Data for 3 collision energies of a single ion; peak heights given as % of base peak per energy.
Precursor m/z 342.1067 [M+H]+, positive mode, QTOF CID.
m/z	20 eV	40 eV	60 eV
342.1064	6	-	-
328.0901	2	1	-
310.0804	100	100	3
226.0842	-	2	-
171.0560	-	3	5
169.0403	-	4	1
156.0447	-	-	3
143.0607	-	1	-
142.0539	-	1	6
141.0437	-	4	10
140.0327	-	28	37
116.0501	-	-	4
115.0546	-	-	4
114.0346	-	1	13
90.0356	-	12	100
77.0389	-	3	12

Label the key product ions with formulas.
310.0804 C14H11F3N3O2+; 140.0327 C4H5F3NO+; 77.0389 C6H5+
Write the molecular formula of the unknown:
C15H14F3N3O3
Structure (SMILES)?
C(N(C)C(=O)c1cc(C(=O)OC)nn1-c1ccccc1)C(F)(F)F
